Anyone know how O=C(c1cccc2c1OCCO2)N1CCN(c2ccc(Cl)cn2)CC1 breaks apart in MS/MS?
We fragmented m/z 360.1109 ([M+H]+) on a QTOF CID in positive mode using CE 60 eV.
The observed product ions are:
107.0131|100%
163.0393|96%
107.0496|23%
77.0391|19%
79.0548|16%
135.0445|14%
137.0238|10%
121.0290|7%
79.0181|5%
93.0339|4%
91.0181|4%
119.0131|3%
Ion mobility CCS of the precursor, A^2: 179.9
